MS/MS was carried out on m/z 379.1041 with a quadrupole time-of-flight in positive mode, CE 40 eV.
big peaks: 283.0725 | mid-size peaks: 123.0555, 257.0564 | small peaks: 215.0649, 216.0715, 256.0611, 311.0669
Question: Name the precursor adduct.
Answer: [M+H]+
Question: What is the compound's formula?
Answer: C17H16F2N4O2S
Question: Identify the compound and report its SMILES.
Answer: Cc1sc(NC(=O)C(C)n2ccnc2)nc1-c1ccc(OC(F)F)cc1
Question: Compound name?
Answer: N-{4-[4-(difluoromethoxy)phenyl]-5-methyl-1,3-thiazol-2-yl}-2-(1H-imidazol-1-yl)propanamide
